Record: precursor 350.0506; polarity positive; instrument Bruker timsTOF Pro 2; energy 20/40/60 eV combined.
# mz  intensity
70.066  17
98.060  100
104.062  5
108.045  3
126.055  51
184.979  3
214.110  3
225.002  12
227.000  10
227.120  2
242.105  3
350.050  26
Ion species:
[M+H]+
MolecularFormula:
C15H16BrN3O2
Which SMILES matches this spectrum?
Cc1cc(-c2noc(C3CCC(=O)NC3)n2)cc(C)c1Br
